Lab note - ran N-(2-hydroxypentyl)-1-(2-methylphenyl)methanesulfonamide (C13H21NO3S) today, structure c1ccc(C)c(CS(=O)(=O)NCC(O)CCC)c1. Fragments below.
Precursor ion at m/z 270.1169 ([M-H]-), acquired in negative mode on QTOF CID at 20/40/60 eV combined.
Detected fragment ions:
m/z,Int.,Ion
63.963,486,O2S-
75.986,243,CH2NOS-
79.981,31,H2NO2S-
91.981,72,CH2NO2S-
100.077,205,C5H10NO-
102.092,250,C5H12NO-
148.043,109,C5H10NO2S-
165.046,26,C5H11NO3S-
166.055,651,C5H12NO3S-
184.043,110,C8H10NO2S-
270.117,1000,C13H20NO3S-
CCS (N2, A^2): 164.5
